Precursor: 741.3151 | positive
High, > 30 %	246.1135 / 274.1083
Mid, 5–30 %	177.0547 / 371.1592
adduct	[2M+H]+
neutral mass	370.1529
formula	C20H22N2O5
fragments	371.1592 C20H23N2O5+; 274.1083 C15H16NO4+; 246.1135 C14H16NO3+; 177.0547 C10H9O3+
name	1-(3,4-dihydro-2H-1,5-benzodioxepine-7-carbonyl)-N-[(furan-2-yl)methyl]pyrrolidine-2-carboxamide
smiles	O=C(NCc1ccco1)C1CCCN1C(=O)c1ccc2c(c1)OCCCO2
instrument	Bruker timsTOF Pro 2
collision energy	40 eV
ccs	267.0
